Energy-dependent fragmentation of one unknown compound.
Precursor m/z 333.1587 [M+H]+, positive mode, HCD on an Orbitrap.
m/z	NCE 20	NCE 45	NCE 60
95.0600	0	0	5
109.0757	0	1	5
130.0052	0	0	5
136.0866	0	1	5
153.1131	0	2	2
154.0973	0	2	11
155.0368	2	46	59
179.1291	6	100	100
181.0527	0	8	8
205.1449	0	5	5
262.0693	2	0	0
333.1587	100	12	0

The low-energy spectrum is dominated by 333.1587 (C16H22ClN6+), the high-energy spectrum by 179.1291 (C9H15N4+).
fragments: 179.1291 C9H15N4+; 155.0368 C7H8ClN2+
formula: C16H21ClN6
smiles: c1cc(N2CCN(c3nc(C)cc(N(C)C)n3)CC2)ncc1Cl
name: 2-[4-(5-chloropyridin-2-yl)piperazin-1-yl]-N,N,6-trimethylpyrimidin-4-amine
